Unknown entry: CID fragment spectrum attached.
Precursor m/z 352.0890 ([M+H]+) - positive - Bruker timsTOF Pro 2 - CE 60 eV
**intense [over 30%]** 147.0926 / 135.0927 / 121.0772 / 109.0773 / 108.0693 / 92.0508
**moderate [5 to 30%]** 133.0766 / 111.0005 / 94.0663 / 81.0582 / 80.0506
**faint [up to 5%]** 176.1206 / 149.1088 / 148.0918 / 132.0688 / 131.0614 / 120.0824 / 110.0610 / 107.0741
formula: C16H18ClN3O2S
groups: aniline nitrogen, sulfonamide, benzene ring, pyridine, piperazine, aryl chloride
smiles: Cc1cccc(N2CCN(S(=O)(=O)c3ccc(Cl)cc3)CC2)n1
